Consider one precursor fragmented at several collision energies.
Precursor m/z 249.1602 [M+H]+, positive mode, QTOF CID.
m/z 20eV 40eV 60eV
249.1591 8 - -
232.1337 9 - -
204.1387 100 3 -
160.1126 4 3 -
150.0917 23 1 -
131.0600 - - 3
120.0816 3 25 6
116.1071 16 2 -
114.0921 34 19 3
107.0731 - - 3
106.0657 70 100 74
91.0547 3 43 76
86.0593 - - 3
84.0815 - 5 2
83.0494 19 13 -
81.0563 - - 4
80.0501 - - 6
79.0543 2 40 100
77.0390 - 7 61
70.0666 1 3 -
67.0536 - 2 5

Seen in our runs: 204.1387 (C13H18NO+) tops the low-energy scan, 79.0543 (C6H7+) tops the high-energy scan.
Peak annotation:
204.1387 C13H18NO+, 150.0917 C9H12NO+, 120.0816 C8H10N+, 116.1071 C6H14NO+, 114.0921 C6H12NO+, 106.0657 C7H8N+, 91.0547 C7H7+, 83.0494 C5H7O+
Which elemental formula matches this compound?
C14H20N2O2
Structural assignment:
CN(C(=O)C(N)c1ccccc1)C1CCOCC1
